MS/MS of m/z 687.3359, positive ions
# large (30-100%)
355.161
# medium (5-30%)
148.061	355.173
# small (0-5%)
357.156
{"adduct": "[2M+Na]+", "formula": "C18H24N2O4", "smiles": "CNC(=O)C12CCOCC1CN(C(=O)c1cccc(COC)c1)C2", "instrument": "Bruker timsTOF Pro 2", "collision_energy": "60 eV", "ccs": "261.0"}
